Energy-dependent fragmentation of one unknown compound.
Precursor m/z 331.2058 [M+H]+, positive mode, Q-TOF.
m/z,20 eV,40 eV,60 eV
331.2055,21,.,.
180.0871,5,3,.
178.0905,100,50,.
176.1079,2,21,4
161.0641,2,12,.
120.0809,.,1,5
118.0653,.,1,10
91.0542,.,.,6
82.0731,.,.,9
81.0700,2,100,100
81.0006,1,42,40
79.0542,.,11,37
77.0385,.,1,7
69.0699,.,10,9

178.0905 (C7H16NO2S+) is most intense at low collision energy but is overtaken by 81.0700 (C6H9+) at high collision energy.
Question: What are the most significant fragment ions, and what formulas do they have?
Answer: 178.0905 C7H16NO2S+, 176.1079 C11H14NO+, 161.0641 C7H13O2S+, 118.0653 C8H8N+, 81.0700 C6H9+, 81.0006 CH5O2S+, 79.0542 C6H7+
Question: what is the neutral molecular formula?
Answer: C16H30N2O3S
Question: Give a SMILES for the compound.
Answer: CCC1CCCCC1NC(=O)NC1CCC(S(C)(=O)=O)CC1
